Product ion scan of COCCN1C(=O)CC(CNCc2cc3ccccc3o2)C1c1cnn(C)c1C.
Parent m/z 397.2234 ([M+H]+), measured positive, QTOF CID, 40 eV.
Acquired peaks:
major (> 30 %): 131.050	238.156 | moderate (5–30 %): 110.061	135.092	142.087	163.087 | minor (≤ 5 %): 206.129
CCS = 199.4
